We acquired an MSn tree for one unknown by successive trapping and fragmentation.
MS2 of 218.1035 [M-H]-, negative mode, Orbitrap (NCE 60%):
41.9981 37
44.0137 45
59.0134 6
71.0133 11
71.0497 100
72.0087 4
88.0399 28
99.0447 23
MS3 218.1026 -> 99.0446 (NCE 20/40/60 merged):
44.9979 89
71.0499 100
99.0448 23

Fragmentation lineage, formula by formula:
C9H16NO5- -(C4H9NO3)-> C5H7O2-
FORMULA: C9H17NO5
CLASS: Organooxygen compounds / Alcohols and polyols
NP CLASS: Amino acids and Peptides / Small peptides / Dipeptides
SMILES: CC(C)(CO)C(O)C(=O)NCCC(=O)O
NAME: pantothenic acid
REPORTED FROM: Caenorhabditis elegans
